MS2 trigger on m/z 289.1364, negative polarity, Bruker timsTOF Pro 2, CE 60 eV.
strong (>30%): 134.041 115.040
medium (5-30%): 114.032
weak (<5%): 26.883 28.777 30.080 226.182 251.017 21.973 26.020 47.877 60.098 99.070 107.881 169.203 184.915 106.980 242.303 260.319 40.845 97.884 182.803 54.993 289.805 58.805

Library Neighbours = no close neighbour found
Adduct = [M-H]-
Neutral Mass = 290.1431
Candidate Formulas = C9H19FN8S (-0.2 ppm), C16H19FN2O2 (+2.1 ppm), C11H20ClFN6 (+5.1 ppm); 19 CHNOPSFCl formulas within 10 ppm
Formula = C16H19FN2O2
Precursor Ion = C16H18FN2O2-
Fragments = 115.040 C8H5N-, 114.032 C8H4N-
Smiles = COC1CCCCC1NC(=O)c1cc2c(F)cccc2[nH]1
Name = 4-fluoro-N-[(1S,2S)-2-methoxycyclohexyl]-1H-indole-2-carboxamide
